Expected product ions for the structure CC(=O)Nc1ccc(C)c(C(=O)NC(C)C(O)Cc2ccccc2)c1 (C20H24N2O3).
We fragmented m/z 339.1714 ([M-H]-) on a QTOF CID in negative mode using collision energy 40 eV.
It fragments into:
91.055 (0.195) [C7H7-] / 98.025 (0.287) [C4H4NO2-] / 106.066 (0.184) [C7H8N-] / 148.076 (1.000) [C9H10NO-] / 177.103 (0.143) [C10H13N2O-] / 187.087 (0.136) [C11H11N2O-] / 205.099 (0.745) [C11H13N2O2-] / 247.110 (0.465) [C13H15N2O3-]
CCS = 186.1
